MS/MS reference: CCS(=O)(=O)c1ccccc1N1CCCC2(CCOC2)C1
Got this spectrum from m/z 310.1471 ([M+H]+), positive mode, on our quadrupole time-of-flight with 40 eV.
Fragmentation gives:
mid-size peaks (5 to 30%): 97.0647 [C6H9O+], 186.0587 [C8H12NO2S+]
big peaks (over 30%): 79.0540 [C6H7+], 81.0696 [C6H9+], 91.0544 [C7H7+], 95.0855 [C7H11+], 198.0592 [C9H12NO2S+], 310.1467 [C16H24NO3S+]
